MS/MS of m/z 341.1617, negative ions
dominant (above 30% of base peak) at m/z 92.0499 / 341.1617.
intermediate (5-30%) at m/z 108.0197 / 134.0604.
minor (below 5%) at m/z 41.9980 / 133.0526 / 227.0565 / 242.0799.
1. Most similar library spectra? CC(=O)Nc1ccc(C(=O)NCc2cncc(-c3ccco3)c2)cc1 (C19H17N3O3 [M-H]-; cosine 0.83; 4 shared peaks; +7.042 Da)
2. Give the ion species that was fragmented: [M-H]-
3. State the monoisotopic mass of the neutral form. 342.1692
4. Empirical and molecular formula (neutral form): C18H22N4O3
5. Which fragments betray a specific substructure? 41.9980 = cyanate
6. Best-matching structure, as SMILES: CC(=O)Nc1ccc(C(=O)Nc2cnn(CC3CCOCC3)c2)cc1
7. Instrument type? Orbitrap ID-X
8. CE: NCE 20/60 merged
